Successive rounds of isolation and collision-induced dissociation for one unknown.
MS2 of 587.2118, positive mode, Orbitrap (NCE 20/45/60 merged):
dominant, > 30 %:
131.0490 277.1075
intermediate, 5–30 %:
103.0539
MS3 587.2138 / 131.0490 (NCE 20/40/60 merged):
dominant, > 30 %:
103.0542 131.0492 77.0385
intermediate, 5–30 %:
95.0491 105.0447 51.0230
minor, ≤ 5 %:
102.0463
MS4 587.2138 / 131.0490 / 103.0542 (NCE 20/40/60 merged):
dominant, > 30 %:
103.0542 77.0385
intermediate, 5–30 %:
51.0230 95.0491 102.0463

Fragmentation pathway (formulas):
C30H35O12+, minus C21H28O11 gives C9H7O+, minus CO gives C8H7+
Q: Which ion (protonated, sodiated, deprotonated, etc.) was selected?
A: [M+H]+
Q: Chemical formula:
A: C30H34O12
Q: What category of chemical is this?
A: Cinnamic acid esters
Q: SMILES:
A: CC1OC(OCC2OC(OC(=O)C=Cc3ccccc3)C(O)C(O)C2O)C(O)C(OC(=O)C=Cc2ccccc2)C1O
